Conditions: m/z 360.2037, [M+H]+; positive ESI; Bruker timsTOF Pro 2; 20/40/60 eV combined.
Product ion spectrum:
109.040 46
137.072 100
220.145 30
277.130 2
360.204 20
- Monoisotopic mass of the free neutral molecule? 359.1957
- Report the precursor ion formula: C18H26N5O3+
- What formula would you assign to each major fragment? 220.145 C12H18N3O+, 137.072 C7H9N2O+, 109.040 C5H5N2O+
- Note: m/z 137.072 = C7H9N2O+
- Which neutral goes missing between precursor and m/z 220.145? C6H8N2O2
- What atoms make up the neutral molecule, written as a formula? C18H25N5O3
- What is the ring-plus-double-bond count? 9
- What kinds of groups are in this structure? amide, piperidine, pyrazole
- SMILES: CCn1nc(C)cc1C(=O)N1CCCCC1c1nnc(C2CCCO2)o1
- What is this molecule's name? 1-(1-ethyl-3-methyl-1H-pyrazole-5-carbonyl)-2-{5-[(2R)-oxolan-2-yl]-1,3,4-oxadiazol-2-yl}piperidine
